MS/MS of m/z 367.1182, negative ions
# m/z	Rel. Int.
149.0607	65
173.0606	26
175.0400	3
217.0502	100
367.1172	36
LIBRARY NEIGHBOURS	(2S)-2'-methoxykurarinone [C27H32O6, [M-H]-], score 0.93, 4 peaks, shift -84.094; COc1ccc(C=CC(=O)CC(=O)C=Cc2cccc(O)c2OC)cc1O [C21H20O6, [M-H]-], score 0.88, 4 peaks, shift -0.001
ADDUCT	[M-H]-
CANDIDATE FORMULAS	C15H13FN10O (-0.8 ppm), C21H20O6 (-1.4 ppm), C14H23ClF2N4OS (+1.5 ppm), C15H29O4PS2 (+2.7 ppm); 55 CHNOPSFCl formulas within 5 ppm
FORMULA	C21H20O6
PRECURSOR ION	C21H19O6-
NP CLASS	Shikimates and Phenylpropanoids > Diarylheptanoids
GROUPS	ketone, phenol, methoxy, benzene ring
NAME	curcumin
SMILES	COc1cc(C=CC(=O)CC(=O)C=Cc2ccc(O)c(OC)c2)ccc1O
MAIN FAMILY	Zingiberaceae
INSTRUMENT	Orbitrap ID-X
COLLISION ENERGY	NCE 15
